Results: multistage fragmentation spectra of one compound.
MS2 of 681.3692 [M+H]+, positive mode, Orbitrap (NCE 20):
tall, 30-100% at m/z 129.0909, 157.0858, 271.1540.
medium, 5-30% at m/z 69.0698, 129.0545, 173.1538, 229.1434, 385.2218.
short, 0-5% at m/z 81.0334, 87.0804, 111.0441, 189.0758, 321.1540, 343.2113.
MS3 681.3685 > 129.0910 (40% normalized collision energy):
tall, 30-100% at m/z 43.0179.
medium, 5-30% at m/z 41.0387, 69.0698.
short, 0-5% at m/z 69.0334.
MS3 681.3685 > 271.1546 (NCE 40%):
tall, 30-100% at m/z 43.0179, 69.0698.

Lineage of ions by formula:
C32H57O15+ -(C25H44O13)-> C7H13O2+
C32H57O15+ -(C18H34O10)-> C14H23O5+
Q: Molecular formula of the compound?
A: C32H56O15
Q: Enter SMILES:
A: CCC(C)C(OC(C)=O)C(=O)OC(C(=O)OC(C(=O)OC(C(=O)OCC(O)C(O)C(O)C(O)CO)C(C)CC)C(C)CC)C(C)CC
